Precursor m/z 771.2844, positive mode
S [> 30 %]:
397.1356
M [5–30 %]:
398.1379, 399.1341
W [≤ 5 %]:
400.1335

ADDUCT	[2M+Na]+
NEUTRAL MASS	374.1464
FORMULA	C20H23FN2O2S
FRAGMENTS	397.1356 C20H23FN2NaO2S+
INSTRUMENT	Bruker timsTOF Pro 2
COLLISION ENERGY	60 eV
CCS	271.1
